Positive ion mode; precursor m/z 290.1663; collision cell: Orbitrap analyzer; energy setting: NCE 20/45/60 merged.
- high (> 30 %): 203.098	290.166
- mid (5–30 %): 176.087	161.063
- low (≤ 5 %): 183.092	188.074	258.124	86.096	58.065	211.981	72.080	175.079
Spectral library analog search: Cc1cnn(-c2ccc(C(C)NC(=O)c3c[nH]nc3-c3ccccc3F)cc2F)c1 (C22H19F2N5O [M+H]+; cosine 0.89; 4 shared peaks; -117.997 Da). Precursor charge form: [M+H]+. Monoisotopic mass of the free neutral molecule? 289.1590. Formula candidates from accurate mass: C16H20FN3O (-0.1 ppm), C18H24ClN (-2.4 ppm), C13H21F2N3O2 (-4.0 ppm); 6 CHNOPSFCl formulas within 5 ppm. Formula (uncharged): C16H20FN3O. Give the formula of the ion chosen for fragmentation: C16H21FN3O+. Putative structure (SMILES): CCN(C)C(=O)C(C)Nc1cc(C)nc2ccc(F)cc12.
